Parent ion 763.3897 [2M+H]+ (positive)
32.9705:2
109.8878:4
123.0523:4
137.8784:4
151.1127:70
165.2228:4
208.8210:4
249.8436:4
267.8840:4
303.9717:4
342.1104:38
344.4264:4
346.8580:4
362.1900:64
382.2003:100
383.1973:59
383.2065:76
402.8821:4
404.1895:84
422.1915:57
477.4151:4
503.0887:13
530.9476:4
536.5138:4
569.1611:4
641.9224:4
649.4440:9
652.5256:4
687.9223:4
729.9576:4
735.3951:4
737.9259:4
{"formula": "C21H26F3NO2", "smiles": "C12(O)CC3CC(C1)CC(CC(=O)N(C)Cc1ccccc1C(F)(F)F)(C3)C2", "instrument": "Bruker timsTOF Pro 2", "collision_energy": "60 eV", "ccs": "249.6"}
